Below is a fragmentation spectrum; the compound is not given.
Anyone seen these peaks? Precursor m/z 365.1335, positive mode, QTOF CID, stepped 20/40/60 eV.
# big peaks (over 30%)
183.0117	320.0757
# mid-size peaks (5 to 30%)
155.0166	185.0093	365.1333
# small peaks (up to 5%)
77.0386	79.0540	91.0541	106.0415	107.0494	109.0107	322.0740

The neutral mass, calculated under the [M+H]+ assumption, is 365.1335 - 1.0073 = 364.1262 Da.
Elemental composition C18H21FN2O3S (+1.5 ppm, RDBE 9), picked from 114 formulas within 10 ppm.
Identify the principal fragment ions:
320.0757 C16H15FNO3S+, loss of dimethylamine or ethylamine (C2H7N)
183.0117 C8H7O3S+, loss of C10H15FN2
155.0166 C7H7O2S+, loss of C11H15FN2O
109.0107 C6H5S+, loss of C12H17FN2O3
107.0494 C7H7O+, loss of C11H15FN2O2S
For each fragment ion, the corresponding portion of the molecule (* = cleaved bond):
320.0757 *C(CNC(=O)c1cccc(S(C)(=O)=O)c1)c1cccc(F)c1
183.0117 *C(=O)c1cccc(S(C)(=O)=O)c1
155.0166 *c1cccc(S(C)(=O)=O)c1
107.0494 *C(=O)c1cccc(*)c1
Identification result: N-[2-(dimethylamino)-2-(3-fluorophenyl)ethyl]-3-methanesulfonylbenzamide (C18H21FN2O3S) with SMILES c1ccc(F)cc1C(CNC(=O)c1cccc(S(C)(=O)=O)c1)N(C)C.
The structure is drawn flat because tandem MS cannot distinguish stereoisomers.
